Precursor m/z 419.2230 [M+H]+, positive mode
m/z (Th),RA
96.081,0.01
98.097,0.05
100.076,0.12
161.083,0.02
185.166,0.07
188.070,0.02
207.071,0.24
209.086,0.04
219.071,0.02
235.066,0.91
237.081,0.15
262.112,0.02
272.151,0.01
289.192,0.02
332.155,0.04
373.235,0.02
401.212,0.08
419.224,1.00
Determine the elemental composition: C20H30N6O2S
What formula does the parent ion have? C20H31N6O2S+
Determine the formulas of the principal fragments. 401.212 C20H29N6OS+; 237.081 C10H13N4OS+; 235.066 C10H11N4OS+; 207.071 C9H11N4S+; 100.076 C5H10NO+
Neutral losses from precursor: H2O (water) to 401.212
Which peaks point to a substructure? 100.076 = methylene-morpholinium
Give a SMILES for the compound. CSc1nc2nc(C)c(CC(=O)N3CCCC(CN4CCOCC4)C3)c(C)n2n1
Instrument: Bruker timsTOF Pro 2
Energy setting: 40 eV
Collision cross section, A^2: 199.2
